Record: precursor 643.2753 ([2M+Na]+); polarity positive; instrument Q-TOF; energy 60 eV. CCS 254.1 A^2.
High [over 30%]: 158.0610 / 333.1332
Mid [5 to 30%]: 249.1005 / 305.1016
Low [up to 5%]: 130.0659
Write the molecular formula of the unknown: C17H18N4O2
Key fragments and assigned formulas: 333.1332 C17H18N4NaO2+; 305.1016 C15H14N4NaO2+; 249.1005 C14H14N2NaO+; 158.0610 C10H8NO+
In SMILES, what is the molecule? Cc1nc(C2(NC(=O)c3cccc4c3ccn4C)CCC2)no1
Name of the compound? 1-methyl-N-[1-(5-methyl-1,2,4-oxadiazol-3-yl)cyclobutyl]-1H-indole-4-carboxamide
